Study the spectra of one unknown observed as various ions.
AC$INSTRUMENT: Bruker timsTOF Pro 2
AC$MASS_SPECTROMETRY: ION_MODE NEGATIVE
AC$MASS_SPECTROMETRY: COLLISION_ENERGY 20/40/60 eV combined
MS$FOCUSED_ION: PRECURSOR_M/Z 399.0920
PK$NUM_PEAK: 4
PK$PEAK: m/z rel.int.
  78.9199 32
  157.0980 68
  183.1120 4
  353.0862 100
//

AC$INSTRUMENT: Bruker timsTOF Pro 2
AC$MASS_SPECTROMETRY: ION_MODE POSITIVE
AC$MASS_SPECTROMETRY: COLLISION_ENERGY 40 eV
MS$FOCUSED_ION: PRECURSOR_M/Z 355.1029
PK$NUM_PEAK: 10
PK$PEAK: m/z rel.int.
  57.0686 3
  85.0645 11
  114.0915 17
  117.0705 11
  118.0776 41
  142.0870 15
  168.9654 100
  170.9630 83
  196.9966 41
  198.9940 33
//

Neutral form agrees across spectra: 354.0938 from 399.0920 as [M+HCOO]-; 354.0956 from 355.1029 as [M+H]+.
What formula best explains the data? C16H23BrN2O2
Assign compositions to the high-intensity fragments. from the [M+HCOO]- precursor, 353.0862 C16H22BrN2O2-; 183.1120 C9H15N2O2-; 157.0980 C7H13N2O2-; 78.9199 Br-
Proposed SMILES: CC(C)(C)C(=O)NCC(=O)NC(C)Cc1ccc(Br)cc1
